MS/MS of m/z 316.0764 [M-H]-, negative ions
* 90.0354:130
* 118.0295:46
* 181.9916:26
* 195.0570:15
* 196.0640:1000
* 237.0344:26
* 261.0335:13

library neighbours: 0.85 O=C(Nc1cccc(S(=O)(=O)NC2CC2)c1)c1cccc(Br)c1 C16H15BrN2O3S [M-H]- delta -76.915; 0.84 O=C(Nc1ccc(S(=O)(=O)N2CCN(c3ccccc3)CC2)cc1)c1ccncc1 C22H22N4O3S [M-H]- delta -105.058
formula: C15H15N3O3S
fragments: 196.0640 C12H8N2O-; 118.0295 C7H4NO-; 90.0354 C6H4N-
smiles: O=C(Nc1cccc(S(=O)(=O)NC2CC2)c1)c1ccccn1
name: N-[3-(cyclopropylsulfamoyl)phenyl]pyridine-2-carboxamide
instrument: Bruker timsTOF Pro 2
collision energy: 40 eV
ccs: 175.7
